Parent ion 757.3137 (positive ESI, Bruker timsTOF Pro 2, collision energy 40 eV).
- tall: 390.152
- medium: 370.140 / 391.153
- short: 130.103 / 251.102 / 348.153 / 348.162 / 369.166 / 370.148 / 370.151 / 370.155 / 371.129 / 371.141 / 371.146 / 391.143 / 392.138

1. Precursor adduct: [2M+Na]+
2. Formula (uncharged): C17H20F3N5O
3. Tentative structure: C(=O)(NC1CCCN(CCF)C1)c1nnn(-c2ccc(F)c(F)c2)c1C
